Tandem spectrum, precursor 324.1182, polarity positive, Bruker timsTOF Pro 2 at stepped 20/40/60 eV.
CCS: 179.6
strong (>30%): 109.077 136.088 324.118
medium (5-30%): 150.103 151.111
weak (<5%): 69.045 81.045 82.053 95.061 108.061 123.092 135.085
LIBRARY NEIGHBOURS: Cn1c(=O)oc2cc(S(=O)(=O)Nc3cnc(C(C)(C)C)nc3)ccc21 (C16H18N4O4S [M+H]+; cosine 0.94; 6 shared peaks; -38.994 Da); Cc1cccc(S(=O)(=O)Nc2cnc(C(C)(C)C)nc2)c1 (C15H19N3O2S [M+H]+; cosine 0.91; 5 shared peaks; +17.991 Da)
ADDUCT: [M+H]+
NEUTRAL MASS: 323.1104
FORMULA: C15H18FN3O2S
PRECURSOR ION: C15H19FN3O2S+
SMILES: Cc1cc(F)cc(S(=O)(=O)Nc2cnc(C(C)(C)C)nc2)c1
